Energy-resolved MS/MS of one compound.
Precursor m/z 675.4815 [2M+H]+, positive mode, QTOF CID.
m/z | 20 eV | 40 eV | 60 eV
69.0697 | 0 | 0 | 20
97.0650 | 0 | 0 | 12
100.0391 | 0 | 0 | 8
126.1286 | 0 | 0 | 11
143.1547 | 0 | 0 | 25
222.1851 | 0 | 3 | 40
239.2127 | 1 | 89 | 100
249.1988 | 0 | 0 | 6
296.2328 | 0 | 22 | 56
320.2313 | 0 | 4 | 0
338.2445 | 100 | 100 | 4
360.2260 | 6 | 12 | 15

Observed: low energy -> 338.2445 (C18H32N3O3+) base peak; high energy -> 239.2127 (C14H27N2O+) base peak.
{"fragments": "338.2445 C18H32N3O3+; 296.2328 C16H30N3O2+; 239.2127 C14H27N2O+; 222.1851 C14H24NO+; 143.1547 C8H19N2+; 126.1286 C8H16N+; 97.0650 C6H9O+; 69.0697 C5H9+", "formula": "C18H31N3O3", "smiles": "N(CC1CCC(CNC(=O)CNC(C)=O)CC1)C(=O)C1(C)CCC1"}
